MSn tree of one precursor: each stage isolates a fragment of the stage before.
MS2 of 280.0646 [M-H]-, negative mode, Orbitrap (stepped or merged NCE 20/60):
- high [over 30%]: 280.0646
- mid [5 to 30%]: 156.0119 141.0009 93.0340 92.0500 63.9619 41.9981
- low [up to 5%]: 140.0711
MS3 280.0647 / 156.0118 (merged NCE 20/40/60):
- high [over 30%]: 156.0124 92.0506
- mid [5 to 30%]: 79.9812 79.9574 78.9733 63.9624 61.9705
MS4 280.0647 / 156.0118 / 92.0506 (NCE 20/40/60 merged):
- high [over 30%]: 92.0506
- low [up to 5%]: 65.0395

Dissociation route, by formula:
C13H14NO4S-, minus C7H8O2 gives C6H6NO2S-, minus O2S gives C6H6N-
formula	C13H15NO4S
smiles	O=C(NS(=O)(=O)c1ccccc1)C1CC2CCC1O2
